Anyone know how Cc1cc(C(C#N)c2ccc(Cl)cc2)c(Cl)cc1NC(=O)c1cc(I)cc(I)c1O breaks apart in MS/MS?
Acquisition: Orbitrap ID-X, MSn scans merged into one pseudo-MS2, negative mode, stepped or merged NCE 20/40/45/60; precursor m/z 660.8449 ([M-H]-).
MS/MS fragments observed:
strong (>30%): 126.9046 660.8426
medium (5-30%): 344.8264 279.0321 315.0087
weak (<5%): 216.9150
